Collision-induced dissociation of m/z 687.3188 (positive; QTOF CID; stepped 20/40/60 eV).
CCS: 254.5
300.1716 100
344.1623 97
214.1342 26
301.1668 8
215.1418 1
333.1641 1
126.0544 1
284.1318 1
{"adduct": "[2M+Na]+", "formula": "C17H21FN4O2", "smiles": "OCCOc1cncc(N2CCN(Cc3cccc(F)c3)CC2)n1"}
